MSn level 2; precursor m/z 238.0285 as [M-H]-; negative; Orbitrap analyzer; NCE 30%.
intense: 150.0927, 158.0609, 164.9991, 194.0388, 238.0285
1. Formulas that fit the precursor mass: C11H10ClNO3 (+3.6 ppm), C7H3F2N7O (-3.9 ppm), C10H10NO4P (+4.3 ppm); 12 CHNOPSFCl formulas within 5 ppm
2. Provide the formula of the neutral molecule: C11H10ClNO3
3. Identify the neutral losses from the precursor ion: CO2 (carbon dioxide) to 194.0388
4. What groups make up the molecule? carboxylic acid; amide; benzene ring; aryl chloride
5. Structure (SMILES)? O=C(NC1(C(=O)O)CC1)c1ccccc1Cl
